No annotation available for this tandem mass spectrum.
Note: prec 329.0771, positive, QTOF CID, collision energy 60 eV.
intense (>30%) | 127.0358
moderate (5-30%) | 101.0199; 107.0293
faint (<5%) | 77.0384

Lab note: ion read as [M+H]+, so M = 329.0771 - 1.0073 = 328.0698 Da.
Mass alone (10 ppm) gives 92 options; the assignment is C14H14F2N2O3S, error +1.5 ppm, RDBE 8.
Observed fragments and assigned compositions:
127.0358 C7H5F2+, loss of C7H10N2O3S
107.0293 C7H4F+, loss of C7H11FN2O3S
77.0384 C6H5+, loss of C8H10F2N2O3S; phenyl
Portions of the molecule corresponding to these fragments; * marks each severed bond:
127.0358 *Cc1c(F)cccc1F
Annotated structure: 1-(2,6-difluorophenyl)-N-[(6-methoxypyridin-2-yl)methyl]methanesulfonamide (C14H14F2N2O3S), COc1cccc(CNS(=O)(=O)Cc2c(F)cccc2F)n1
